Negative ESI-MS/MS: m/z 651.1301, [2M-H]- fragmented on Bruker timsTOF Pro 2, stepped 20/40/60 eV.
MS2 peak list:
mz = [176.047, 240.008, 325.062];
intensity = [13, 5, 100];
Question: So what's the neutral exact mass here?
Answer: 326.0685
Question: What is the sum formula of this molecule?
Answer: C12H14N4O5S
Question: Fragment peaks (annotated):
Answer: 325.062 C12H13N4O5S-; 176.047 C8H6N3O2-
Question: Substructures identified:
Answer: alcohol; sulfonamide; pyridine; pyrimidine
Question: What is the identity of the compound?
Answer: 6-[(3-hydroxy-3-methylazetidin-1-yl)sulfonyl]-1-methyl-1H,2H,3H,4H-pyrido[2,3-d]pyrimidine-2,4-dione
Question: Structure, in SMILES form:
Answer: C1N(S(=O)(=O)c2cnc3c(c2)c(=O)[nH]c(=O)n3C)CC1(C)O
